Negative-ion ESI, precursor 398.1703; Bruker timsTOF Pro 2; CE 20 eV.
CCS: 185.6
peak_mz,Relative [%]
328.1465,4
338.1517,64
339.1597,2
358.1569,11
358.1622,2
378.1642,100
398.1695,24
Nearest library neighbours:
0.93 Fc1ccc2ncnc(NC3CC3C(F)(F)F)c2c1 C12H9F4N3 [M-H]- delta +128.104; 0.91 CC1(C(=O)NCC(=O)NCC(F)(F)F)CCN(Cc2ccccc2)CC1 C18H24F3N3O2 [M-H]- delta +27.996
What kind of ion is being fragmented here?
[M-H]-
State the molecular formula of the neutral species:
C19H24F3N3O3
What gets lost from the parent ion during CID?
FH (hydrogen fluoride) to 378.1642
What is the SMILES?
c1(OC)ccc(CN2CCOCC2c2c(C)nn(CC(F)(F)F)c2C)cc1O
